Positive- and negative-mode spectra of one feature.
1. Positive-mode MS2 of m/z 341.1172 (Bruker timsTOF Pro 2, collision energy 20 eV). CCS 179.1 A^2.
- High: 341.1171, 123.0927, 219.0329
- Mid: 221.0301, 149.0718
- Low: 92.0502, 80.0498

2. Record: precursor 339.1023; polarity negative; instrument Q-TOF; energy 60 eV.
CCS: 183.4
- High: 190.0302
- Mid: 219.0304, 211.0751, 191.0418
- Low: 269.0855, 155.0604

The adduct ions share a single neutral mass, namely 340.1099 from 341.1172 as [M+H]+; 340.1096 from 339.1023 as [M-H]-.
- Which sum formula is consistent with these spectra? C18H17ClN4O
- Which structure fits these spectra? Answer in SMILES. C(=O)(c1nc(-c2cccc(Cl)c2)[nH]c1C)N(C)Cc1ccccn1
